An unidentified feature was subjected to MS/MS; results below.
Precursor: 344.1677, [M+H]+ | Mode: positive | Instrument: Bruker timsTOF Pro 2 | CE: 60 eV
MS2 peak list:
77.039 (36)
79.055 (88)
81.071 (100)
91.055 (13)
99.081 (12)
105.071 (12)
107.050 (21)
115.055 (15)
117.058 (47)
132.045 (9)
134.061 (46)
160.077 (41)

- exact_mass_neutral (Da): 343.1595
- What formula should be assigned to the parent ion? C17H24F2NO4+
- Assigned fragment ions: 134.061 C8H8NO+, 91.055 C7H7+, 81.071 C6H9+
- formula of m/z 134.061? C8H8NO+
- Formula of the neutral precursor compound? C17H23F2NO4
- SMILES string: Cc1cccc(OC(F)F)c1NC(=O)C(C)OCC1CCCCO1
